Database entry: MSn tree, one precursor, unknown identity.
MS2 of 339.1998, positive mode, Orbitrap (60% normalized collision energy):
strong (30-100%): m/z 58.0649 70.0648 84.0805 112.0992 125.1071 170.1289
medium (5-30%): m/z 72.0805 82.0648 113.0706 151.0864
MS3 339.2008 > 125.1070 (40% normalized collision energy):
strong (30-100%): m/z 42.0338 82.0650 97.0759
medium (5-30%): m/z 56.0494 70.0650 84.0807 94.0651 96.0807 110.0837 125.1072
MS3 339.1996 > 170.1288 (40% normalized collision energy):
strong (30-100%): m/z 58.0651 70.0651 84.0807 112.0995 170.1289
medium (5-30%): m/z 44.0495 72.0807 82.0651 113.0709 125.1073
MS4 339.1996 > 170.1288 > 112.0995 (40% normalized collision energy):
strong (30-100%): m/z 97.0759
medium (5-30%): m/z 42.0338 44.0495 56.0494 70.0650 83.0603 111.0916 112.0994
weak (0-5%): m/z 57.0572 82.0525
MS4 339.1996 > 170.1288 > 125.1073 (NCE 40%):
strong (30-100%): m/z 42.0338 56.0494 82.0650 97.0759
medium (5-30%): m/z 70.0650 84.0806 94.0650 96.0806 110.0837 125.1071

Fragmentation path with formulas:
C14H26F3N4O2+ -(C7H13F3N2O2)-> C7H13N2+
C14H26F3N4O2+ -(C6H10F3NO)-> C8H16N3O+ -(C2H4NO)-> C6H12N2+
C14H26F3N4O2+ -(C6H10F3NO)-> C8H16N3O+ -(CH3NO)-> C7H13N2+
Note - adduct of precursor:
[M+H]+
From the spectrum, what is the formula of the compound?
C14H25F3N4O2
Structure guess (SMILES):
CN1CCN(C)C(CNC(=O)N2CCC(O)(C(F)(F)F)CC2)C1
Compound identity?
N-[(1,4-dimethylpiperazin-2-yl)methyl]-4-hydroxy-4-(trifluoromethyl)piperidine-1-carboxamide
